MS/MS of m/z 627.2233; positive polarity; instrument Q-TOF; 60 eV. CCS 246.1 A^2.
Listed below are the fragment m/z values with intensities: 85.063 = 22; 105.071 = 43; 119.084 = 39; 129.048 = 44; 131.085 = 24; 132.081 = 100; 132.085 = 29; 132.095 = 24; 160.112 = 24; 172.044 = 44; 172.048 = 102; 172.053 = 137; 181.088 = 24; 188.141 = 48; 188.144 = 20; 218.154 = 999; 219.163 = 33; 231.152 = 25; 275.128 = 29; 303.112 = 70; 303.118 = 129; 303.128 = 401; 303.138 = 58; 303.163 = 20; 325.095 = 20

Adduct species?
[2M+Na]+
Molecular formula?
C18H14N4O
Which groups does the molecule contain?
benzene ring; pyrimidine
Identify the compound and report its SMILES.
Cc1ccc(-c2nn3cnc4ccccc4c3nc2=O)cc1C
